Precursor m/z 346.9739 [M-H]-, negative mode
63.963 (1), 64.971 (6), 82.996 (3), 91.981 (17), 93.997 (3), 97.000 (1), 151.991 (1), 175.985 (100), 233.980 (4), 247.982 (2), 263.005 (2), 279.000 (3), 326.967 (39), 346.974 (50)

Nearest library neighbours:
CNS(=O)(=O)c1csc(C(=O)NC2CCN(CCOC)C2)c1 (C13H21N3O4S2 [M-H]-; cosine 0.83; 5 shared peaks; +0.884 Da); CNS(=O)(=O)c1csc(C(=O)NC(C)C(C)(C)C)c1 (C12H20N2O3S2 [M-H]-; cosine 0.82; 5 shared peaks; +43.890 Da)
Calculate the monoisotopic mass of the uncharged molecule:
347.9805
Possible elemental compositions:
C12H10ClFN2O3S2 (+1.8 ppm), C11H5ClF3N4O2P (+6.0 ppm), C14H11Cl2FO3S (+6.3 ppm), C9H5F5N2O5S (-7.9 ppm); 132 CHNOPSFCl formulas within 10 ppm
Assigned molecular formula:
C12H10ClFN2O3S2
Precursor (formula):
C12H9ClFN2O3S2-
What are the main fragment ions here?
326.967 C12H8ClN2O3S2-, 175.985 C5H6NO2S2-, 91.981 CH2NO2S-, 82.996 C4H3S-, 64.971 HO2S-
Anyone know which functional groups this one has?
amide, sulfonamide, benzene ring, thiophene, aryl fluoride, aryl chloride
Tentative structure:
c1(Cl)ccc(NC(=O)c2cc(S(=O)(=O)NC)cs2)c(F)c1
Which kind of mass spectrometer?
Bruker timsTOF Pro 2
Energy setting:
stepped 20/40/60 eV
CCS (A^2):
175.0
